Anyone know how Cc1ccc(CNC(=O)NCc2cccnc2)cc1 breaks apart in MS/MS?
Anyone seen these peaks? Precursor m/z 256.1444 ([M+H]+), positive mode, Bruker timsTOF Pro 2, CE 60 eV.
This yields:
77.0393 (4%) [C6H5+] 79.0551 (3%) [C6H7+] 80.0501 (6%) [C5H6N+] 92.0499 (16%) [C6H6N+] 93.0579 (100%) [C6H7N+] 103.0547 (2%) [C8H7+] 105.0703 (5%) [C8H9+] 107.0607 (3%) [C6H7N2+] 135.0560 (26%) [C7H7N2O+]
